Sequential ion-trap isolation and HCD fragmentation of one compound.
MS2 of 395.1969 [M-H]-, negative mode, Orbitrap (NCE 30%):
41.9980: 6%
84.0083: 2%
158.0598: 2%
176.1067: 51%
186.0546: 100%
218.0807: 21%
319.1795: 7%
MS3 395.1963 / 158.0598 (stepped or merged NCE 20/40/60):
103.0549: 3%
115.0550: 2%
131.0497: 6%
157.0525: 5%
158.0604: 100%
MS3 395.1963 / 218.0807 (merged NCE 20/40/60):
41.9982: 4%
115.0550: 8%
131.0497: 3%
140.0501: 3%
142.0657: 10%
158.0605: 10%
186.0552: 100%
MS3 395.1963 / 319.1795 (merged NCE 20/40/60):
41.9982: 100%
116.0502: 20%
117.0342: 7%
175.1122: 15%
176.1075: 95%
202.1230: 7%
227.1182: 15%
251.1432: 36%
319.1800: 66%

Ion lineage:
C23H27N2O4-, minus C11H15NO gives C12H12NO3-
Formula: C23H28N2O4
Smiles: c1cc(C(C)(C)C)ccc1C(=O)NC(Cc1ccccc1)C(=O)NCC(=O)OC
